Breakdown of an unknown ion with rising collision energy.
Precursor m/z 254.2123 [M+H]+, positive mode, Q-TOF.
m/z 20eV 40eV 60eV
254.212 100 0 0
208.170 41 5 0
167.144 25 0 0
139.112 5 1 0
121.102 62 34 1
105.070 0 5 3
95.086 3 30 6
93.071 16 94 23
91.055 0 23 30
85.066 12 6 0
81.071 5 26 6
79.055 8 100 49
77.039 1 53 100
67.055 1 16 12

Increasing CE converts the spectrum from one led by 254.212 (C15H28NO2+) to one led by 77.039 (C6H5+).
1. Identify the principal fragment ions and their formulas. 208.170 C13H22NO+, 167.144 C11H19O+, 121.102 C9H13+, 95.086 C7H11+, 93.071 C7H9+, 91.055 C7H7+, 85.066 C5H9O+, 81.071 C6H9+
2. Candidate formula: C15H27NO2
3. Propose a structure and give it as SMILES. C1CCCCC12C(NC1CCOC1)CC2OCC
